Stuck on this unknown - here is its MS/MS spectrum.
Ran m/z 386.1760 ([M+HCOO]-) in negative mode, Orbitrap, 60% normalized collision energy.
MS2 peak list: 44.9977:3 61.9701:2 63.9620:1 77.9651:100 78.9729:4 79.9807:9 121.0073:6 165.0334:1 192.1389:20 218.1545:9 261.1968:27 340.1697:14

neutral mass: 341.1773
precursor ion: C17H28N3O5S-
fragments: 340.1697 C16H26N3O3S-, 261.1968 C16H25N2O-, 218.1545 C14H20NO-, 192.1389 C12H18NO-, 121.0073 C2H5N2O2S-, 79.9807 H2NO2S-, 78.9729 HNO2S-, 77.9651 NO2S-
neutral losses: CH2O2 (formic acid from the adduct) to 340.1697
formula: C16H27N3O3S
rdbe: 5
groups: amide; sulfonamide; piperazine
smiles: CC12CC3CC(C1)CC(C(=O)N1CCN(S(N)(=O)=O)CC1)(C3)C2
